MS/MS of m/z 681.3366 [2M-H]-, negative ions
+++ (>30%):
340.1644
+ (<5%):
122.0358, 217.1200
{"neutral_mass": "341.1713", "formula": "C15H19N9O", "fragments": "340.1644 C15H18N9O-; 122.0358 C5H4N3O-", "smiles": "Cn1ncc2c(N3CCN(C(=O)NCc4cc[nH]n4)CC3)ncnc21", "name": "4-{1-methyl-1H-pyrazolo[3,4-d]pyrimidin-4-yl}-N-[(1H-pyrazol-3-yl)methyl]piperazine-1-carboxamide", "instrument": "Bruker timsTOF Pro 2", "collision_energy": "20 eV", "ccs": "243.9"}
